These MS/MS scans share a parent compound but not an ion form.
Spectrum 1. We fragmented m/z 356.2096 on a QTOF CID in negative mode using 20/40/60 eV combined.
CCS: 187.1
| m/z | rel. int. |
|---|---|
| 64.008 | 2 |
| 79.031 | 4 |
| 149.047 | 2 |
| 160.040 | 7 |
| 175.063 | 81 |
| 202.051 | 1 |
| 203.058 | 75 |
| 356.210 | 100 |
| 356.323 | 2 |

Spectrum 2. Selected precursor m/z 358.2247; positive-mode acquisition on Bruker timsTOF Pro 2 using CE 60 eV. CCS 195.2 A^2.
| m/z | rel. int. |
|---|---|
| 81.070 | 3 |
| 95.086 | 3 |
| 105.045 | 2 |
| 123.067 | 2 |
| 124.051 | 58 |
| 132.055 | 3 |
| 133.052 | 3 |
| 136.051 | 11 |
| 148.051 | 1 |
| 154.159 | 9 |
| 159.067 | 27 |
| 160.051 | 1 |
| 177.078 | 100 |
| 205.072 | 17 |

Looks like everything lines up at 357.2169 from 356.2096 as [M-H]-, 357.2174 from 358.2247 as [M+H]+ neutral.
formula	C19H27N5O2
fragments	from the [M-H]- precursor, 203.058 C9H7N4O2-, 175.063 C8H7N4O-
smiles	Cn1ncc2c(=O)[nH]c(CCC(=O)N3CCC(C4CCCCC4)C3)nc21
name	6-[3-(3-cyclohexylpyrrolidin-1-yl)-3-oxopropyl]-1-methyl-1H,4H,5H-pyrazolo[3,4-d]pyrimidin-4-one
